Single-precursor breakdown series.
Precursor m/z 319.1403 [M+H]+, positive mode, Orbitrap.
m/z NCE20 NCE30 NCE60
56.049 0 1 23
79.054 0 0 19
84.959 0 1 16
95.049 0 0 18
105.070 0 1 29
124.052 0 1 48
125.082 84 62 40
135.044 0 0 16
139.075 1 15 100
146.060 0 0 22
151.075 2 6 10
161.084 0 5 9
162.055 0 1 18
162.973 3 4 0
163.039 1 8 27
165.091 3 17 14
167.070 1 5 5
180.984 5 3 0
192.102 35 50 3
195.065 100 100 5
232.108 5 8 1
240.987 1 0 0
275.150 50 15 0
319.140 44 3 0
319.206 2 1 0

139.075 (C8H11O2+) becomes the base peak at high energy, while 195.065 (C10H11O4+) holds that role at low energy.
Question: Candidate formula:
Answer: C15H18N4O4
Question: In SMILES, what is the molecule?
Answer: COc1cc(OC)cc(C(C(=O)O)N2CCn3ncnc3C2)c1
Question: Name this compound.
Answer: 2-(3,5-dimethoxyphenyl)-2-{5H,6H,7H,8H-[1,2,4]triazolo[1,5-a]pyrazin-7-yl}acetic acid
